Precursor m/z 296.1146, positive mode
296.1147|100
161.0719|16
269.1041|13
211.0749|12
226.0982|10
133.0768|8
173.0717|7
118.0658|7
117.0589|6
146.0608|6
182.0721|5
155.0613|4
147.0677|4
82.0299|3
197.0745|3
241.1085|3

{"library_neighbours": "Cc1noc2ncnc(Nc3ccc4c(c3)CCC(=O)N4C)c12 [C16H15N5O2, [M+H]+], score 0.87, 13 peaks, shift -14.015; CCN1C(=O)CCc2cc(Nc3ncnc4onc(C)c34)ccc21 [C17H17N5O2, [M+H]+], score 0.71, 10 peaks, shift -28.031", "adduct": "[M+H]+", "candidate_formulas": "C15H13N5O2 (+1.4 ppm), C11H18FNO7 (+2.0 ppm), C8H18N5O5P (+9.4 ppm); 28 CHNOPSFCl formulas within 10 ppm", "formula": "C15H13N5O2", "precursor_ion": "C15H14N5O2+", "neutral_losses": "CHN (hydrogen cyanide) to 269.1041", "smiles": "Cc1noc2ncnc(Nc3ccc4c(c3)CC(=O)N4C)c12", "instrument": "Bruker timsTOF Pro 2", "collision_energy": "20/40/60 eV combined", "ccs": "174.8"}
